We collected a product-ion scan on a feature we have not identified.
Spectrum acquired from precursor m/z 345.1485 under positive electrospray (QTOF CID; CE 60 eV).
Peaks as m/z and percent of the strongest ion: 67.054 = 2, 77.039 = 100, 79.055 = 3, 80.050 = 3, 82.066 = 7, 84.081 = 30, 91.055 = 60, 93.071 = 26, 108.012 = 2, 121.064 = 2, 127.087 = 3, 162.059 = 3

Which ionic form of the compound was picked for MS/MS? [M+H]+
Monoisotopic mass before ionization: 344.1406
What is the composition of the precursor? C15H25N2O5S+
Peak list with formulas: 162.059 C6H12NO2S+, 127.087 C6H11N2O+, 93.071 C7H9+, 91.055 C7H7+, 84.081 C5H10N+, 82.066 C5H8N+, 77.039 C6H5+
Peak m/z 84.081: C5H10N+
What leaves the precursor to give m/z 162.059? C9H13NO3
What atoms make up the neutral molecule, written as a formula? C15H24N2O5S
RDBE: 5
Notes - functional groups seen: carboxylic acid; amide; sulfonamide; pyrrolidine
Proposed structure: CS(=O)(=O)N1CCC(CNC(=O)C2(C(=O)O)CC3(CCC3)C2)C1
